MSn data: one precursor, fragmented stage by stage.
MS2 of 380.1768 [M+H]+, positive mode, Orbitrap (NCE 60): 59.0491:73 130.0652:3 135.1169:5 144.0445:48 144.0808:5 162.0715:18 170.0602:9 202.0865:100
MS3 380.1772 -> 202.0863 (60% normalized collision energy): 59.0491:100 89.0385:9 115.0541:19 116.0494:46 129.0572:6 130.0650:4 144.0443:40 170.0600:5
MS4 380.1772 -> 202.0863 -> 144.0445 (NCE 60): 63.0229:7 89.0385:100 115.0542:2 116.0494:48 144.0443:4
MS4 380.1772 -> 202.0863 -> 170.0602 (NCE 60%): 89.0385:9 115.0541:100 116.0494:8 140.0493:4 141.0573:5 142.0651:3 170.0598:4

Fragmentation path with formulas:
C22H23FN3O2+ -(C10H11FN2)-> C12H12NO2+ -(C3H6O)-> C9H6NO+
C22H23FN3O2+ -(C10H11FN2)-> C12H12NO2+ -(CH4O)-> C11H8NO+
What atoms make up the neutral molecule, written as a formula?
C22H22FN3O2
Chemical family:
Indoles and derivatives / Indolecarboxylic acids and derivatives
Structure, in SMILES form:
c1[nH]c2ccc(F)cc2c1CCNC(=O)c1cn(CCOC)c2ccccc12
